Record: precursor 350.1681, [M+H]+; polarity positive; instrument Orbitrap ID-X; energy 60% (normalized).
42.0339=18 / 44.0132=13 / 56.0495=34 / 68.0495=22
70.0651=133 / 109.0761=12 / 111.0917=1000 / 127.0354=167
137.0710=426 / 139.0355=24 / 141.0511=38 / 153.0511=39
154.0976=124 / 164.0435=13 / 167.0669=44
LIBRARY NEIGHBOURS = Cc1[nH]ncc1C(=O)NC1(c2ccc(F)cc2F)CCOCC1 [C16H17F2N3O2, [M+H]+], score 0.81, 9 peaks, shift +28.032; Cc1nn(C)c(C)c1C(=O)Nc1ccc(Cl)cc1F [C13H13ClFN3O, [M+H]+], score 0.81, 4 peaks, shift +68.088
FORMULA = C18H21F2N3O2
PRECURSOR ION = C18H22F2N3O2+
FRAGMENTS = 154.0976 C7H12N3O+; 137.0710 C7H9N2O+; 127.0354 C7H5F2+; 111.0917 C6H11N2+; 70.0651 C4H8N+
SMILES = Cc1nn(C)c(C)c1C(=O)NC1(c2ccc(F)cc2F)CCOCC1
NAME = N-[4-(2,4-difluorophenyl)oxan-4-yl]-1,3,5-trimethyl-1H-pyrazole-4-carboxamide
